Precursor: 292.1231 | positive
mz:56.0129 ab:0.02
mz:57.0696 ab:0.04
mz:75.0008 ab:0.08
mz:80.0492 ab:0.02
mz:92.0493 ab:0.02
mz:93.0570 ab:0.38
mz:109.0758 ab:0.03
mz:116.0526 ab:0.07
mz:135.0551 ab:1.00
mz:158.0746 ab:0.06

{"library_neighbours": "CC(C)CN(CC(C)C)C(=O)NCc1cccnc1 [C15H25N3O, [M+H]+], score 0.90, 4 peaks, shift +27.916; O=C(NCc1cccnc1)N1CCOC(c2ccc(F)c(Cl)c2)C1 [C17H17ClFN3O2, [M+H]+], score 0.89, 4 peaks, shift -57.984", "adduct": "[M+H]+", "formula": "C13H17N5OS", "smiles": "N(C(=O)NCc1cccnc1)c1nc(C(C)(C)C)ns1", "instrument": "Orbitrap ID-X", "collision_energy": "NCE 60%"}
